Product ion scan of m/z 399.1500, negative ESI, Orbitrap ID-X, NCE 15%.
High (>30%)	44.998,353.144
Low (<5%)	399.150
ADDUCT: [M+HCOO]-
CANDIDATE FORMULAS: C14H25F2N2O4P (-0.6 ppm), C15H27FO6S (+1.6 ppm), C18H24ClFN2O2 (+2.2 ppm), C24H19FN2 (-4.0 ppm); 32 CHNOPSFCl formulas within 5 ppm
FORMULA: C18H24ClFN2O2
NEUTRAL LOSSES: CH2O2 (formic acid from the adduct) to 353.144
GROUPS: alcohol, urea, benzene ring, aryl fluoride, aryl chloride
SMILES: CN(CC1(O)CCCC1)C(=O)NC1CC(c2ccc(F)c(Cl)c2)C1
